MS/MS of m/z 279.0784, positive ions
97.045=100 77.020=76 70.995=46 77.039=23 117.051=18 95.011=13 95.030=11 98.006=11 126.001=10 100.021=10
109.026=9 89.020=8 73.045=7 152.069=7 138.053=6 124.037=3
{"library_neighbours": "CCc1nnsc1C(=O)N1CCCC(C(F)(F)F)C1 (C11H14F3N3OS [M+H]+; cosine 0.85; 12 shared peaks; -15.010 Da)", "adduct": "[M+H]+", "neutral_mass": "278.0701", "candidate_formulas": "C11H13F3N2OS (+3.8 ppm), C9H10N8OS (+4.7 ppm), C13H11F5O (-6.8 ppm), C16H10N2O3 (+7.1 ppm), C12H14F3O2P (+10.0 ppm); 41 CHNOPSFCl formulas within 10 ppm", "formula": "C11H13F3N2OS", "smiles": "Cc1ncsc1C(=O)N1CCCC(C(F)(F)F)C1", "instrument": "Bruker timsTOF Pro 2", "collision_energy": "60 eV", "ccs": "156.7"}
